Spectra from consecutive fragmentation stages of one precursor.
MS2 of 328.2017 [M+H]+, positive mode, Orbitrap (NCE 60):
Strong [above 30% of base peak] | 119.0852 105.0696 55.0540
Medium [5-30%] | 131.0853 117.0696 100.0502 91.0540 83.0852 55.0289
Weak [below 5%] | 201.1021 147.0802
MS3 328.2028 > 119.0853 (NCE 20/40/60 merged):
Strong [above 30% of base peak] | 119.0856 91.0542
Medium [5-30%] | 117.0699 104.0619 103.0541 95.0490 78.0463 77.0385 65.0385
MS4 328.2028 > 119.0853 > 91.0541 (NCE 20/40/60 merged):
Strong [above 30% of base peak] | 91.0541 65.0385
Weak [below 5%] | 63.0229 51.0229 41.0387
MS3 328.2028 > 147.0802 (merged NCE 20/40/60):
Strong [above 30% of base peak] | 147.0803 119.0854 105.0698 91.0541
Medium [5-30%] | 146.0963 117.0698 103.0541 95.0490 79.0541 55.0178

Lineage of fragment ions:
C19H26N3O2+ -(C10H15N3O2)-> C9H11+ -(C2H4)-> C7H7+
Q: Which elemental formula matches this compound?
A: C19H25N3O2
Q: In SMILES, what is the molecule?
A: C1CCCC(NC(=O)Cc2noc(CCc3cccc(C)c3)n2)C1
